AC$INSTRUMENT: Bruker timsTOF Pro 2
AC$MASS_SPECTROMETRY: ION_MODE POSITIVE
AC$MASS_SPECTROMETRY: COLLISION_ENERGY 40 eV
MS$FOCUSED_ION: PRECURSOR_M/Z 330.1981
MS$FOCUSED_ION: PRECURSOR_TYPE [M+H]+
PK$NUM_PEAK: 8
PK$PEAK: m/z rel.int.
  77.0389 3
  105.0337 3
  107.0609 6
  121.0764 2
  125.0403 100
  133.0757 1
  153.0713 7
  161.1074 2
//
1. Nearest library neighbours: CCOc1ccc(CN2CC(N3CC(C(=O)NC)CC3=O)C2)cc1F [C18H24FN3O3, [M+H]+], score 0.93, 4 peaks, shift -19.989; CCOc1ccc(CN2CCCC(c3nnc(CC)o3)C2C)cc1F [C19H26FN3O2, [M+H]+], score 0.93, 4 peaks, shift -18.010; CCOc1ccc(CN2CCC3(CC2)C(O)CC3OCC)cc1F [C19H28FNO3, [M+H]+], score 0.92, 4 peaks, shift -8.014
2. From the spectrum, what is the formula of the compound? C19H24FN3O
3. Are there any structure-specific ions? 77.0389 = phenyl
4. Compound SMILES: CCOc1ccc(CNC2CCN(c3ccccn3)CC2)cc1F
